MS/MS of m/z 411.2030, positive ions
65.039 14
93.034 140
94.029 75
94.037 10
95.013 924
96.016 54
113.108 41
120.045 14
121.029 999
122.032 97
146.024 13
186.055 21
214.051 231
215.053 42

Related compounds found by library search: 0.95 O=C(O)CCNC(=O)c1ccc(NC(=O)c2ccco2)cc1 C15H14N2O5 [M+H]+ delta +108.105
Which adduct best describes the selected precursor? [M+H]+
Formula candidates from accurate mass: C16H31ClF4N2O3 (-0.5 ppm), C21H34Cl2F2O (+0.6 ppm), C22H26N4O4 (+0.8 ppm), C19H35FO4S2 (-0.9 ppm), C16H32Cl2N6O2 (-1.6 ppm); 102 CHNOPSFCl formulas within 10 ppm
Which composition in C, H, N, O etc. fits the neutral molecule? C22H26N4O4
Compound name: N-(4-{4-[1-(cyclopropylcarbamoyl)ethyl]piperazine-1-carbonyl}phenyl)furan-2-carboxamide
Suggested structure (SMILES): CC(C(=O)NC1CC1)N1CCN(C(=O)c2ccc(NC(=O)c3ccco3)cc2)CC1
MS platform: Bruker timsTOF Pro 2
CE: 60 eV
Collision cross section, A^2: 216.4
